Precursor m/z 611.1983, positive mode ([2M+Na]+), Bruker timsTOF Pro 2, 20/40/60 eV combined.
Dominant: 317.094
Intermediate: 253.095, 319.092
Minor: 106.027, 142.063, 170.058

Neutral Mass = 294.1038
Formula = C14H18N2O3S
Name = N-cyclopropyl-N'-(2-methanesulfinyl-1-phenylethyl)ethanediamide
Smiles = CS(=O)CC(NC(=O)C(=O)NC1CC1)c1ccccc1
